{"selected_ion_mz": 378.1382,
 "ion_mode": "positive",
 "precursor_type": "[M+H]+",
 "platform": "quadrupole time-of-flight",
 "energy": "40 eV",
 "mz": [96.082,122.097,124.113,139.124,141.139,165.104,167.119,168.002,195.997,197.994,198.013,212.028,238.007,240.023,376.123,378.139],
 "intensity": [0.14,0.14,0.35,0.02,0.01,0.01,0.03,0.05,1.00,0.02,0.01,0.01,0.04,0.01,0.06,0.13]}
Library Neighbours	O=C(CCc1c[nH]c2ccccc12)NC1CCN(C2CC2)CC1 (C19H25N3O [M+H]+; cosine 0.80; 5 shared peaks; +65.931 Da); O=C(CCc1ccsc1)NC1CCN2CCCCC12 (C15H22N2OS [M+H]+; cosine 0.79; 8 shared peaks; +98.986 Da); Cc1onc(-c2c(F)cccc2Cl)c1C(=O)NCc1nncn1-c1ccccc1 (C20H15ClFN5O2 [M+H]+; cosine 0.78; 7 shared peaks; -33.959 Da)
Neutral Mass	377.1306
Formula	C19H21ClFN3O2
Smiles	Cc1onc(-c2c(F)cccc2Cl)c1C(=O)NC1CCN2CCCCC12
Name	3-(2-chloro-6-fluorophenyl)-5-methyl-N-(octahydroindolizin-1-yl)-1,2-oxazole-4-carboxamide
